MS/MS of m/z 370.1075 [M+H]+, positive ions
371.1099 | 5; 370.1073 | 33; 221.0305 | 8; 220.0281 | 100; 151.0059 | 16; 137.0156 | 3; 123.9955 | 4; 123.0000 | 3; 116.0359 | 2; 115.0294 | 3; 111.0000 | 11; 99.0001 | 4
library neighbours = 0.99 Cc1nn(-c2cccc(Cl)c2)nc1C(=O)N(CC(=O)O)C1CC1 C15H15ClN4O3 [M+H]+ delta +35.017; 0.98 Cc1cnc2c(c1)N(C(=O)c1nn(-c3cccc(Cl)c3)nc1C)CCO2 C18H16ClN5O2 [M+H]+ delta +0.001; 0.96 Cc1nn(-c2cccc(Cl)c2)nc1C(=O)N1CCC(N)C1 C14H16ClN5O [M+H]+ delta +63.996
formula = C18H16ClN5O2
groups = amide, benzene ring, pyridine, aryl chloride
smiles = Cc1nn(-c2cccc(Cl)c2)nc1C(=O)N1CC(C)Oc2ncccc21
name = 2-(3-chlorophenyl)-4-methyl-5-{3-methyl-1H,2H,3H-pyrido[2,3-b][1,4]oxazine-1-carbonyl}-2H-1,2,3-triazole
instrument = Bruker timsTOF Pro 2
collision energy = 20/40/60 eV combined
ccs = 190.0
